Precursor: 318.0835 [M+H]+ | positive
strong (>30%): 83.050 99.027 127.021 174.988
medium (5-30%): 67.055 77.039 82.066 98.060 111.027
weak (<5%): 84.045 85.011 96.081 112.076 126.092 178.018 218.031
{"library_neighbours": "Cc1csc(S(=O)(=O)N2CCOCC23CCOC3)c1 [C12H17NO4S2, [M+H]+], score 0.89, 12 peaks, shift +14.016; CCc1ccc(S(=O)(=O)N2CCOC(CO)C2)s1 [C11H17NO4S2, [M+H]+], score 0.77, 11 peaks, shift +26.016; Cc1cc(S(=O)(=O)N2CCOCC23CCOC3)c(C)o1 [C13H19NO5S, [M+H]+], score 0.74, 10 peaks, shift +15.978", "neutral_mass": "317.0756", "formula": "C13H19NO4S2", "fragments": "174.988 C6H7O2S2+; 111.027 C6H7S+; 99.027 C5H7S+; 83.050 C5H7O+; 77.039 C6H5+", "smiles": "CCc1ccc(S(=O)(=O)N2CCOCC23CCOC3)s1", "name": "6-[(5-ethylthiophen-2-yl)sulfonyl]-2,9-dioxa-6-azaspiro[4.5]decane", "instrument": "Bruker timsTOF Pro 2", "collision_energy": "40 eV", "ccs": "164.5"}
